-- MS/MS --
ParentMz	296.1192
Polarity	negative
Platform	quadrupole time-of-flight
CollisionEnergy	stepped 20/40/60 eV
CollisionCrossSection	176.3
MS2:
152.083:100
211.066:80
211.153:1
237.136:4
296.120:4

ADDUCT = [M-H]-
CANDIDATE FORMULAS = C12H19N5O2S (+1.8 ppm), C10H21FN3O4P (+3.7 ppm), C10H24N3O3PS (-3.8 ppm), C14H20ClN3O2 (+7.0 ppm); 26 CHNOPSFCl formulas within 10 ppm
FORMULA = C12H19N5O2S
FRAGMENTS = 211.066 C8H11N4OS-; 152.083 C7H10N3O-
SMILES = CC(C)NC(=O)N1CCC(C(=O)Nc2nncs2)CC1
NAME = N1-(propan-2-yl)-N4-(1,3,4-thiadiazol-2-yl)piperidine-1,4-dicarboxamide
